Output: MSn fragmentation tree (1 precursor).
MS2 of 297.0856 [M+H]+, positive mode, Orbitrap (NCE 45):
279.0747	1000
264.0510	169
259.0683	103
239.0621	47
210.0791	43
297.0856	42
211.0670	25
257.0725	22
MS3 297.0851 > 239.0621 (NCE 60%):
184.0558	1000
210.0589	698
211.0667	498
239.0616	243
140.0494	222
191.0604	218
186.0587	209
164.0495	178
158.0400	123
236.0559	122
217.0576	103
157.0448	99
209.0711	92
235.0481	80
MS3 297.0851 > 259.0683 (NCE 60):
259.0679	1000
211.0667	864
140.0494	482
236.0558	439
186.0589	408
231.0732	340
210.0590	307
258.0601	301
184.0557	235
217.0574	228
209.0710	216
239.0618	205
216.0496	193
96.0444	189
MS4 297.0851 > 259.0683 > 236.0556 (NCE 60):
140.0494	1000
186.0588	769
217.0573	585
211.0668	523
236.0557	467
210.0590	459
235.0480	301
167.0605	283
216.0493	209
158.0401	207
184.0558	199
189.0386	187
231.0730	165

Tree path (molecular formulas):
C14H12F3N2O2+ -(F2H4O)-> C14H8FN2O+
C14H12F3N2O2+ -(FH3O)-> C14H9F2N2O+
formula: C14H11F3N2O2
class: Benzenoids > Benzene and substituted derivatives > Trifluoromethylbenzenes
smiles: Cc1c(Nc2ncccc2C(=O)O)cccc1C(F)(F)F
name: Flunixin
